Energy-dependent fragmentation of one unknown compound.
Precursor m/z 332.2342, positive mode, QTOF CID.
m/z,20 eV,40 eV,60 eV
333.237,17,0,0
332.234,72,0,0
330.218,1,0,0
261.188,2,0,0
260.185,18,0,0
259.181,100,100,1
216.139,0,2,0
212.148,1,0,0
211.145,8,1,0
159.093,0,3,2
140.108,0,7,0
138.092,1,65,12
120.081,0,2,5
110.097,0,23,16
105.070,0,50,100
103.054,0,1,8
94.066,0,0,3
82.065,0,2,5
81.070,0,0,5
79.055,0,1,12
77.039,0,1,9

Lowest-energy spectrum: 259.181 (C16H23N2O+) on top. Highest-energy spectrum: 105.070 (C8H9+) on top.
Adduct: [M+H]+
Formula: C19H29N3O2
Smiles: Cc1ccc(CNC(=O)C2CCN(C(C)C(=O)N(C)C)CC2)cc1
